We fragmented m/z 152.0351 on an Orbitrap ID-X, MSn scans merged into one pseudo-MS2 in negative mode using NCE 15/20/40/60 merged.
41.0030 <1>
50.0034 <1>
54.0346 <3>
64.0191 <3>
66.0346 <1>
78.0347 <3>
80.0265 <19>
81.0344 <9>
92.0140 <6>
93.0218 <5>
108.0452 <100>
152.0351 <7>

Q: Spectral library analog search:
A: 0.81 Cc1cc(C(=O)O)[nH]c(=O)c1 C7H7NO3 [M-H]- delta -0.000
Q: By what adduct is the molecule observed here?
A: [M-H]-
Q: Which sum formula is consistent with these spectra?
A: C7H7NO3
Q: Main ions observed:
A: 108.0452 C6H6NO-; 93.0218 C5H3NO-; 92.0140 C5H2NO-; 78.0347 C5H4N-
Q: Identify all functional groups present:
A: carboxylic acid, pyridine
Q: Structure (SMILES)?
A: Cn1c(C(=O)O)cccc1=O
